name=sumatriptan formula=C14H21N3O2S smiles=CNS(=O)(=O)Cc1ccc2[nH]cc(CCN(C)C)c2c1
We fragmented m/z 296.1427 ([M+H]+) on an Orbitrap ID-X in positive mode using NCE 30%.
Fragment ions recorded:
251.0853 11 C12H15N2O2S+
201.1387 4 C13H17N2+
158.0963 5 C11H12N+
157.0884 6 C11H11N+
58.0649 100 C3H8N+
